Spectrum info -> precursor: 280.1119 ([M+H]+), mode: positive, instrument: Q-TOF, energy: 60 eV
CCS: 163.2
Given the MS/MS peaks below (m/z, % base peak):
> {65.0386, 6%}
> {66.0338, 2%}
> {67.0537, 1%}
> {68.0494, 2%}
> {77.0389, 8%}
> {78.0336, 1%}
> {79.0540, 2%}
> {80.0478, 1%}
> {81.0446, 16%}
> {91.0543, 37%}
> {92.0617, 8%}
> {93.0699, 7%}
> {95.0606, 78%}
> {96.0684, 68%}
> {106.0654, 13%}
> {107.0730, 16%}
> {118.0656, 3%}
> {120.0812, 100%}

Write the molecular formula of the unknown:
C13H17N3O2S
Which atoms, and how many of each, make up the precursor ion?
C13H18N3O2S+
Which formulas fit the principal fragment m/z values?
120.0812 C8H10N+; 96.0684 C5H8N2+; 95.0606 C5H7N2+
Structure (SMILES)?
c1ccc(C)cc1N(C)S(=O)(=O)c1c(C)n[nH]c1C
